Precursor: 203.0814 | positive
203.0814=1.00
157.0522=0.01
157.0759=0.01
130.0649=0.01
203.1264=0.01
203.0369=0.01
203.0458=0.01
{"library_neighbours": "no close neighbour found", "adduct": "[M+H]+", "candidate_formulas": "C11H10N2O2 (-0.5 ppm), C8H14ClF3 (+2.5 ppm), C6H11ClN6 (+3.7 ppm)", "formula": "C11H10N2O2", "smiles": "O=C(O)Cn1cncc1-c1ccccc1", "instrument": "Orbitrap ID-X", "collision_energy": "NCE 20%"}
